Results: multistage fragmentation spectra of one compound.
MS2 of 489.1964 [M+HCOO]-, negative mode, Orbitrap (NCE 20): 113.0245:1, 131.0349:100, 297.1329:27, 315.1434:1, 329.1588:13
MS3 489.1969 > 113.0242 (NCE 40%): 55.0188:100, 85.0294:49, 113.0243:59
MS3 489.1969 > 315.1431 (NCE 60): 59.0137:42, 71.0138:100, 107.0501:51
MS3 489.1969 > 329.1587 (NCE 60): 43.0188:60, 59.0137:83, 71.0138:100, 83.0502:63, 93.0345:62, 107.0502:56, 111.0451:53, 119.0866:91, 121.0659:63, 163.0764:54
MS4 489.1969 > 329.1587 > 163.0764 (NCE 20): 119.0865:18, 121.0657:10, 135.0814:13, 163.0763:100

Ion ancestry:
C22H33O12- -(C17H28O9)-> C5H5O3-
C22H33O12- -(C7H10O5)-> C15H23O7-
C22H33O12- -(C6H8O5)-> C16H25O7- -(C6H14O5)-> C10H11O2-
- Which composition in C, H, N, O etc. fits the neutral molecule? C21H32O10
- What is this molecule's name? challenge-189
- Which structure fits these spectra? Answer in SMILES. C(=O)(OC)C(=C)C1C(OC(=O)C(=C)C(O)CO)CC2(C)C(O)CCC(O)(CO)C2C1O
